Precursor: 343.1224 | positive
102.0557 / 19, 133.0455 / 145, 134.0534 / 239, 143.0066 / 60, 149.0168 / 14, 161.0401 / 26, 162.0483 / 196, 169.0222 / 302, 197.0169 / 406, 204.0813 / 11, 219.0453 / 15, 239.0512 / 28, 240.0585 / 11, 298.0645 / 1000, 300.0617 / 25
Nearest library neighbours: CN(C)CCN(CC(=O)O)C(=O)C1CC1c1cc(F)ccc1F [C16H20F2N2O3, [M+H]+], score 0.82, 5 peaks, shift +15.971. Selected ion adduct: [M+H]+. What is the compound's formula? C16H20ClFN2O3. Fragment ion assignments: 298.0645 C14H14ClFNO3+, 197.0169 C10H7ClFO+, 169.0222 C9H7ClF+. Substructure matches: carboxylic acid, amide, tertiary amine, benzene ring, aryl fluoride, aryl chloride. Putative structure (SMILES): O=C(O)CN(CCN(C)C)C(=O)C1CC1c1c(F)cccc1Cl. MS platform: Bruker timsTOF Pro 2. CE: 40 eV. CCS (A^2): 176.6.
